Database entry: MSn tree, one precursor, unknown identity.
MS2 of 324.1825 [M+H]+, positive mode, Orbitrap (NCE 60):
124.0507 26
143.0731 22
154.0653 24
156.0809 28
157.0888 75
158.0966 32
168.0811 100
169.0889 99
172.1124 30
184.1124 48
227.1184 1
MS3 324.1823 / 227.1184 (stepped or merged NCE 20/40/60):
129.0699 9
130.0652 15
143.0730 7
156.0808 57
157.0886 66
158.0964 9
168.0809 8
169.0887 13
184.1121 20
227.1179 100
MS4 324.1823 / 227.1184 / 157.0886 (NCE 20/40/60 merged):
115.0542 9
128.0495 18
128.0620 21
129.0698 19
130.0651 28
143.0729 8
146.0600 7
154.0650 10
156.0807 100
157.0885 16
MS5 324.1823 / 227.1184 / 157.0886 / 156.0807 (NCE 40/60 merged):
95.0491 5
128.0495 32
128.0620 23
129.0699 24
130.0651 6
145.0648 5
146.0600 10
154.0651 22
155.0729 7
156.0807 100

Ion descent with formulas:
C18H22N5O+, minus C4H7N3 gives C14H15N2O+, minus C3H4NO gives C11H11N+, minus H gives C11H10N+
Formula: C18H21N5O. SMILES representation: CC1=Nc2ccccc2C12CCN(C(=O)Nc1cnn(C)c1)CC2.
